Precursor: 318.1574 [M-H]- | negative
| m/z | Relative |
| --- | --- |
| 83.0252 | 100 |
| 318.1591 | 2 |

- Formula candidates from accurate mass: C15H21N5O3 (+0.7 ppm), C11H25F3N3O2P (+3.2 ppm), C13H20F3N5O (+8.4 ppm); 20 CHNOPSFCl formulas within 10 ppm
- Neutral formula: C15H21N5O3
- What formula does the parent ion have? C15H20N5O3-
- Note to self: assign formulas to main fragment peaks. 83.0252 C3H3N2O-
- Groups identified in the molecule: amide; pyrazole
- Predicted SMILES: CCn1cc(C2OCCCC2CNC(=O)c2nonc2C)cn1
- Instrument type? Bruker timsTOF Pro 2
- Which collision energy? 20/40/60 eV combined
- CCS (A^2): 177.9
